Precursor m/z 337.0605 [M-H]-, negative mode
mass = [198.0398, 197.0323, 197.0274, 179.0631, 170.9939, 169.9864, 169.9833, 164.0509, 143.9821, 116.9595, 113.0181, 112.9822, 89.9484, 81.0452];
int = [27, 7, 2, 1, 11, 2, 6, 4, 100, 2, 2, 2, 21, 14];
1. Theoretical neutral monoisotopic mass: 338.0671
2. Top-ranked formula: C14H15FN4OS2
3. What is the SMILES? O=C(CSc1nnc(NC2CC2)s1)NCc1ccc(F)cc1
4. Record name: 2-{[5-(cyclopropylamino)-1,3,4-thiadiazol-2-yl]sulfanyl}-N-[(4-fluorophenyl)methyl]acetamide
5. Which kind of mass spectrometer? Bruker timsTOF Pro 2
6. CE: 40 eV
7. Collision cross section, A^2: 177.1
